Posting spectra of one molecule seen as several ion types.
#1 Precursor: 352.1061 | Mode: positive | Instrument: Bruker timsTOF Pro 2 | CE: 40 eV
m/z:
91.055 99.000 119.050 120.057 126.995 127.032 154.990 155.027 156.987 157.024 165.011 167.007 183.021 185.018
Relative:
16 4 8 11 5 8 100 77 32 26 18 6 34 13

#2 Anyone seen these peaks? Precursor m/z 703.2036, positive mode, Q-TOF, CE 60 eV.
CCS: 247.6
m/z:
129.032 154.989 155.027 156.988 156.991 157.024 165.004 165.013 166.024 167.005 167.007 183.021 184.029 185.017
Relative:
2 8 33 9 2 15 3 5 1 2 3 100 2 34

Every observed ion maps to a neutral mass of 351.0988 from 352.1061 as [M+H]+; 351.0982 from 703.2036 as [2M+H]+.
Molecular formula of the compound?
C16H18ClN3O4
Annotate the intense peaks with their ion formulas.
from the [M+H]+ precursor, 183.021 C9H8ClO2+, 165.011 C9H6ClO+, 155.027 C8H8ClO+, 154.990 C7H4ClO2+, 91.055 C7H7+
Output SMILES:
CCOc1cc(Cl)ccc1C(=O)N1CC(O)CC1c1nc(C)no1
